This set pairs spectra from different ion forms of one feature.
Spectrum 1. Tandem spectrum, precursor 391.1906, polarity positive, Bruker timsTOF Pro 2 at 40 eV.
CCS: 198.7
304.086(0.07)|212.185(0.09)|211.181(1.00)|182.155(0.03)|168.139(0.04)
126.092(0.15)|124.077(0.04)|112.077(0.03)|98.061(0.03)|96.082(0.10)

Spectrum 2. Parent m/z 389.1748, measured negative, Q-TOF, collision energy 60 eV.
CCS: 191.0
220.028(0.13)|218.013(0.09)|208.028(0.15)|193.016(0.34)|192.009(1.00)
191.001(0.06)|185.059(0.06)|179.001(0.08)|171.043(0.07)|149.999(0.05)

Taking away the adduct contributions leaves 390.1833 from 391.1906 as [M+H]+, 390.1821 from 389.1748 as [M-H]-.
Q: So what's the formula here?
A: C20H27ClN4O2
Q: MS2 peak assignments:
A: from the [M-H]- precursor, 220.028 C10H7ClN3O-, 218.013 C10H5ClN3O-, 208.028 C9H7ClN3O-, 191.001 C9H4ClN2O-, 179.001 C8H4ClN2O-
Q: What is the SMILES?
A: CC(C)C(C)NC(=O)C1CCN(Cc2nc3ccc(Cl)cc3c(=O)[nH]2)CC1
Q: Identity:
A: 1-[(6-chloro-4-oxo-3,4-dihydroquinazolin-2-yl)methyl]-N-(3-methylbutan-2-yl)piperidine-4-carboxamide
